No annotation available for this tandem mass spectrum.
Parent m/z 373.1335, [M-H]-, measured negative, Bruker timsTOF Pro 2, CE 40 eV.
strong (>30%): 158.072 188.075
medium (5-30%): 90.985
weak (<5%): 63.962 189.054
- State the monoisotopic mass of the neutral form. 374.1413
- Precursor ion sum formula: C18H21N4O3S-
- Fragment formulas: 188.075 C8H14NO2S-, 158.072 C9H8N3-, 90.985 C2H3O2S-
- Propose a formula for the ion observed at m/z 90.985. C2H3O2S-
- What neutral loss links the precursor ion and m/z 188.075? C10H7N3O
- So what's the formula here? C18H22N4O3S
- What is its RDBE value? 10
- Can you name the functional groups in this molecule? urea; benzene ring; pyrazole
- Structure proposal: O=C(Nc1ccn(-c2ccccc2)n1)N1CCC2(CCC2)S(=O)(=O)CC1
- Library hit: 5,5-dioxo-N-(1-phenyl-1H-pyrazol-3-yl)-5lambda6-thia-8-azaspiro[3.6]decane-8-carboxamide
